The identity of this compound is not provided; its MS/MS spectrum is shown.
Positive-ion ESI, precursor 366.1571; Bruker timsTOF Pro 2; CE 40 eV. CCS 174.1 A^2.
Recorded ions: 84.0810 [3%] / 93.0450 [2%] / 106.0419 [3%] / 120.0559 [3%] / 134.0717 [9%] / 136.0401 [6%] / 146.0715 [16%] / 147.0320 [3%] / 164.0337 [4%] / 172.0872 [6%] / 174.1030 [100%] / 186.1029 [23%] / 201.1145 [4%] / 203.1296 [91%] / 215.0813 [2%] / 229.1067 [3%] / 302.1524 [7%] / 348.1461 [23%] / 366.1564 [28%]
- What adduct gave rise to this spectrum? [M+H]+
- Neutral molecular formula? C19H19N5O3
- Molecular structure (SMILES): O=C(Cc1ccc([N+](=O)[O-])cc1)N1CCCC(c2nnc3ccccn23)C1
